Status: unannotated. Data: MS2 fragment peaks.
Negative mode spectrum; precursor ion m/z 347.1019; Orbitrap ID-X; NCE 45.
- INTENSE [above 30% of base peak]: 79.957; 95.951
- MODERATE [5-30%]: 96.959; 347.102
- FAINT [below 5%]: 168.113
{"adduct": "[M-H]-", "neutral_mass": "348.1104", "precursor_ion": "C12H19N4O6S-", "formula": "C12H20N4O6S", "rdbe": "5", "class": "Organic acids and derivatives / Carboxylic acids and derivatives", "groups": "amide, secondary amine, urea, piperidine", "name": "Relebactam", "smiles": "O=C(NC1CCNCC1)C1CCC2CN1C(=O)N2OS(=O)(=O)O"}
